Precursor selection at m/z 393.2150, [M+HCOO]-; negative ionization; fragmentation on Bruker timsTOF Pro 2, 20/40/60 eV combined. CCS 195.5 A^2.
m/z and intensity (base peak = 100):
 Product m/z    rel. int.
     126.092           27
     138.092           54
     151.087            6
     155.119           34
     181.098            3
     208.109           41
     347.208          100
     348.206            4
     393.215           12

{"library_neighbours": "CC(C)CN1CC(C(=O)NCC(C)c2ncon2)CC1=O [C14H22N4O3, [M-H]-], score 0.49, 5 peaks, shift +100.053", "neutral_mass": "348.2161", "formula": "C18H28N4O3", "neutral_losses": "CH2O2 (formic acid from the adduct) to 347.208", "smiles": "N(CCC(=O)NC1CCCC1)C(=O)NCc1ncc(C)c(OC)c1C"}
